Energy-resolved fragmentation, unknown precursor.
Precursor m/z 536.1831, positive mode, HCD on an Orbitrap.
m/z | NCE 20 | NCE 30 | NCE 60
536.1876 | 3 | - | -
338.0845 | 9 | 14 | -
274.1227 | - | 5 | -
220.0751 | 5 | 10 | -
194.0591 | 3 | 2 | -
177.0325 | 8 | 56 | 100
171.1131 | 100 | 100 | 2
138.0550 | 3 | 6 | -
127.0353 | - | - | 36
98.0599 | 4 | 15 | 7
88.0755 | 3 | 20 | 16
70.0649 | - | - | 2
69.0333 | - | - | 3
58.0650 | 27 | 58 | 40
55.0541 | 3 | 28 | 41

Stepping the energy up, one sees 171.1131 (C8H15N2O2+) lose its lead to 177.0325 (C8H5F4+).
{"adduct": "[M+H]+", "formula": "C23H29F4N3O5S", "smiles": "C1CC1NC(=O)C(=O)C(CC)NC(=O)C(CS(=O)(=O)CC1CC1)NC(c1ccc(F)cc1)C(F)(F)F"}
